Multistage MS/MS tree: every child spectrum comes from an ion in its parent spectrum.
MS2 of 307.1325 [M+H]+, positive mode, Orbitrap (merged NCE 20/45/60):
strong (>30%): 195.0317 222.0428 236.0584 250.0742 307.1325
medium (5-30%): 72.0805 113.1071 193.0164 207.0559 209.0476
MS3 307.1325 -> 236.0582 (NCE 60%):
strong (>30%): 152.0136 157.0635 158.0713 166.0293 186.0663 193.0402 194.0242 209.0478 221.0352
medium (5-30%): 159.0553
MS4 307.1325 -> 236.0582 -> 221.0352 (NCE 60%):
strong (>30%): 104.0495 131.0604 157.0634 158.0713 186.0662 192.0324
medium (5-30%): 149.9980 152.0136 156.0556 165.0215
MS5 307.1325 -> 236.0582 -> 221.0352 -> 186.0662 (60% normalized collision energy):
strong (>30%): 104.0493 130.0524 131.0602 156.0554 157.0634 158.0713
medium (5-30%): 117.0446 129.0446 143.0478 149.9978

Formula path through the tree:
C15H20ClN4O+ -(C4H9N)-> C11H11ClN3O+ -(CH3)-> C10H8ClN3O+ -(Cl)-> C10H8N3O+
{"formula": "C15H19ClN4O", "smiles": "COc1cc2ncnc(N3CCCN(C)CC3)c2cc1Cl"}
